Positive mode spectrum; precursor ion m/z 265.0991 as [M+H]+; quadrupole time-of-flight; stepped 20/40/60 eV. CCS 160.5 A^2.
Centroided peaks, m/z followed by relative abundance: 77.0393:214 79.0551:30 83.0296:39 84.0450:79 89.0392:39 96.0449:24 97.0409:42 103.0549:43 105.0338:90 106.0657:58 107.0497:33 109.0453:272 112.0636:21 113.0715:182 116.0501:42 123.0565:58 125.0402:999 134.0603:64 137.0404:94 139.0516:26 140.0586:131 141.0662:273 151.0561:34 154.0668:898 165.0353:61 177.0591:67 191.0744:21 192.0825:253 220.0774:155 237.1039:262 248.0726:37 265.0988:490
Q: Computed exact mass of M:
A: 264.0910
Q: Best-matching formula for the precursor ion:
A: C13H14FN2O3+
Q: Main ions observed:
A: 154.0668 C8H9FNO+, 141.0662 C6H9N2O2+, 125.0402 C7H6FO+
Q: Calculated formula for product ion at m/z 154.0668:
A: C8H9FNO+
Q: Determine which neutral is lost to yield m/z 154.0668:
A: C5H5NO2
Q: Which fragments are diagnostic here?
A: 109.0453 = fluorobenzyl
Q: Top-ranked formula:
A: C13H13FN2O3
Q: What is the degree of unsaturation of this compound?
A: 8
Q: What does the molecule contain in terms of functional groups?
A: lactam; phenol; benzene ring; piperazine; aryl fluoride
Q: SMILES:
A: O=C1NC2(CC2)C(=O)NC1Cc1ccc(O)c(F)c1
Q: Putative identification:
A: 6-[(3-fluoro-4-hydroxyphenyl)methyl]-4,7-diazaspiro[2.5]octane-5,8-dione
